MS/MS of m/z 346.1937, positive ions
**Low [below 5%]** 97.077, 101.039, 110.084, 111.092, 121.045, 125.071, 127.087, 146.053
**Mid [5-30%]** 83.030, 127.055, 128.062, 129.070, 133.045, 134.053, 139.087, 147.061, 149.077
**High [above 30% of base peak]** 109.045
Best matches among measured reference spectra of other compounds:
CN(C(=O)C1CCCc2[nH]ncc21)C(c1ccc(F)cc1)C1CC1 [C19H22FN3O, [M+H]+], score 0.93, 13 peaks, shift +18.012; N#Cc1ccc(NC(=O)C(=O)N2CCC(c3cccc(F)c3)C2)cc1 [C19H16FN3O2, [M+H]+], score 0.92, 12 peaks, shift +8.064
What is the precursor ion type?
[M+H]+
Formula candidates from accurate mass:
C14H27F4N3S (+0.7 ppm), C19H24FN3O2 (+3.4 ppm), C14H30F2NO4P (-4.7 ppm), C16H28ClF4N (+5.2 ppm), C24H24FN (-8.3 ppm); 38 CHNOPSFCl formulas within 10 ppm
Predicted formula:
C19H24FN3O2
Precursor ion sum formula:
C19H25FN3O2+
What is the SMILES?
Cc1nn(C)c(C)c1OCC(=O)N(C)C(c1ccc(F)cc1)C1CC1
Compound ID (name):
N-[cyclopropyl(4-fluorophenyl)methyl]-N-methyl-2-[(1,3,5-trimethyl-1H-pyrazol-4-yl)oxy]acetamide
Instrument:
Bruker timsTOF Pro 2
Collision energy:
60 eV
CCS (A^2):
184.2
